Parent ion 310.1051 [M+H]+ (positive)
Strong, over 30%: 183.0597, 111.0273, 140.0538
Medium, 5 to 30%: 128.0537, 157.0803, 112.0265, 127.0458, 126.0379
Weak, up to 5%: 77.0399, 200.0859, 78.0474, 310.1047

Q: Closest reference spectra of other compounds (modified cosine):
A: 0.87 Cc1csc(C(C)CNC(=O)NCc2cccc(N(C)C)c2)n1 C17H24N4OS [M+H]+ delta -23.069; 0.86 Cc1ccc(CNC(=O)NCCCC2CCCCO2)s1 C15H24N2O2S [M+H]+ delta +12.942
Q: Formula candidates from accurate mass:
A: C14H19N3OS2 (+2.8 ppm), C13H15F4NO3 (-3.2 ppm), C8H13F2N7O4 (-6.1 ppm), C9H19F3NO5P (+8.2 ppm); 50 CHNOPSFCl formulas within 10 ppm
Q: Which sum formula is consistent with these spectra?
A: C14H19N3OS2
Q: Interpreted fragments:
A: 183.0597 C8H11N2OS+; 140.0538 C7H10NS+; 111.0273 C6H7S+
Q: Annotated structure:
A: Cc1csc(C(C)CNC(=O)NCc2ccc(C)s2)n1
Q: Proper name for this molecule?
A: 1-[2-(4-methyl-1,3-thiazol-2-yl)propyl]-3-[(5-methylthiophen-2-yl)methyl]urea
Q: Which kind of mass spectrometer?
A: Bruker timsTOF Pro 2
Q: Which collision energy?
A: stepped 20/40/60 eV
Q: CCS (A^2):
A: 170.1
